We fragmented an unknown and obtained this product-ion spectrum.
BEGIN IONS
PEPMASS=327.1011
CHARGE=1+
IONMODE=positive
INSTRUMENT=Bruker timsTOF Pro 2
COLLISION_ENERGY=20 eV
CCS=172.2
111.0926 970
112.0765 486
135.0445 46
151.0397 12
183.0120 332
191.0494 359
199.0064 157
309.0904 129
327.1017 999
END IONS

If [M+H]+ is correct, the neutral compound is 327.1011 - 1.0073 = 326.0938 Da.
Accurate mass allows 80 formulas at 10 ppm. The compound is C14H18N2O5S (+0.6 ppm, 7 rings plus double bonds).
Product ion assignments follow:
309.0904 C14H17N2O4S+, loss of water (H2O)
199.0064 C8H7O4S+, loss of C6H12N2O
183.0120 C8H7O3S+, loss of C6H12N2O2
135.0445 C8H7O2+, loss of C6H12N2O3S
112.0765 C6H10NO+, loss of C8H9NO4S
111.0926 C6H11N2+, loss of C8H8O5S
All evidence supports C14H18N2O5S with the connectivity O=C1CCCN1CCNS(=O)(=O)c1ccc2c(c1)OCCO2.
Some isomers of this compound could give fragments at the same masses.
